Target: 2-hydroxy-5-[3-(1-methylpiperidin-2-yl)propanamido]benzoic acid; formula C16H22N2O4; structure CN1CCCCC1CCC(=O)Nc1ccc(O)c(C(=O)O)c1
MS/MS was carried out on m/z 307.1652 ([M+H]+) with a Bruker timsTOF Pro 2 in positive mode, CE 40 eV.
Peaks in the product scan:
Intense: [154.123 [C9H16NO+]]
Moderate: [79.055 [C6H7+]	81.071 [C6H9+]	84.082 [C5H10N+]	93.071 [C7H9+]	95.087 [C7H11+]	110.097 [C7H12N+]	123.081 [C8H11O+]	124.112 [C8H14N+]	134.024 [C7H4NO2+]	136.040 [C7H6NO2+]	136.113 [C9H14N+]	140.108 [C8H14NO+]	152.108 [C9H14NO+]	289.155 [C16H21N2O3+]]
CCS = 178.2
